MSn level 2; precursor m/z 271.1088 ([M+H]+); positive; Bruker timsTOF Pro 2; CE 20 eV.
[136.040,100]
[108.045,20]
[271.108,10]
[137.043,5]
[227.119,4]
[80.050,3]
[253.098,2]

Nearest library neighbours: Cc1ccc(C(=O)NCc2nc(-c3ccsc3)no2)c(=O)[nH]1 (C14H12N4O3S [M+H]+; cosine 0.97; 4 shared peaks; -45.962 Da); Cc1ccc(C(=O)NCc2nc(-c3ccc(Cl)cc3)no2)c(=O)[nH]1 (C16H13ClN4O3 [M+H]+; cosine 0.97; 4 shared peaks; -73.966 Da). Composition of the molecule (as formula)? C15H14N2O3. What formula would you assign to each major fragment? 227.119 C14H15N2O+; 136.040 C7H6NO2+; 108.045 C6H6NO+. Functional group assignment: amide; benzene ring. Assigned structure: C1OCc2ccc(NC(=O)c3ncoc3C3CC3)cc21.
